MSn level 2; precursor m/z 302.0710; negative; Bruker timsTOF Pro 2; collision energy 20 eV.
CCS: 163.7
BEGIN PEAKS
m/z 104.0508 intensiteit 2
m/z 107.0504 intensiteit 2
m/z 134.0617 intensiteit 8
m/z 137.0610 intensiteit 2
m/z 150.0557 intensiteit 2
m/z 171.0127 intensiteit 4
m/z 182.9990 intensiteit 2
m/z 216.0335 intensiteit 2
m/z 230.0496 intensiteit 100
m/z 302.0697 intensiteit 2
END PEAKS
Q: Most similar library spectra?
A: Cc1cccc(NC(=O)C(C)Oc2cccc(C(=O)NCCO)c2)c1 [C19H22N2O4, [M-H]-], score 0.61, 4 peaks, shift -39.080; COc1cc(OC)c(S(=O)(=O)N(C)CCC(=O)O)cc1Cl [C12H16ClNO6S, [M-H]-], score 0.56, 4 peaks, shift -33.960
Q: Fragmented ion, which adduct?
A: [M-H]-
Q: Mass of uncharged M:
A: 303.0777
Q: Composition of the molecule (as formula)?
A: C12H17NO6S
Q: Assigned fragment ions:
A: 230.0496 C9H12NO4S-; 171.0127 C7H7O3S-
Q: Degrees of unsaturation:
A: 5
Q: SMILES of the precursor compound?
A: COc1cccc(OC)c1S(=O)(=O)N(C)CCC(=O)O
